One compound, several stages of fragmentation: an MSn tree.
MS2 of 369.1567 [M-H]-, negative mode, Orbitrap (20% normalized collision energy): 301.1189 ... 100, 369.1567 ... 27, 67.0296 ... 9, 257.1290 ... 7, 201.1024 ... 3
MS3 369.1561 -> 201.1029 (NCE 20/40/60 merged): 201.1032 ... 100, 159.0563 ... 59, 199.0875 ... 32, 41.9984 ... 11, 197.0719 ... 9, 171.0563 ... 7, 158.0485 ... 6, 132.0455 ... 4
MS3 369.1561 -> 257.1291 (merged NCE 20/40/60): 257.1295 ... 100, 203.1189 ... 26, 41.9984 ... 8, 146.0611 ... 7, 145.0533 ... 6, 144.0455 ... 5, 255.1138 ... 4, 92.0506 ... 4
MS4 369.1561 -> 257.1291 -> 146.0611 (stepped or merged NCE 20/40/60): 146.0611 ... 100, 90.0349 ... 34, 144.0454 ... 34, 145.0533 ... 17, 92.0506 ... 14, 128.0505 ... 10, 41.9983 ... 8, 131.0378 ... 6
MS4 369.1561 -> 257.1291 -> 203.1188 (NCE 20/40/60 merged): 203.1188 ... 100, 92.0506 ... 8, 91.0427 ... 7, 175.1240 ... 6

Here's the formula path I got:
C19H21N4O4- -(C7H8N2O3)-> C12H13N2O-
C19H21N4O4- -(C4H4N2O2)-> C15H17N2O2- -(C6H9NO)-> C9H8NO-
C19H21N4O4- -(C4H4N2O2)-> C15H17N2O2- -(C3H2O)-> C12H15N2O-
FORMULA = C19H22N4O4
SMILES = O=C(CCn1ccnc1)Nc1cccc(C(=O)N2CCCCC2C(=O)O)c1
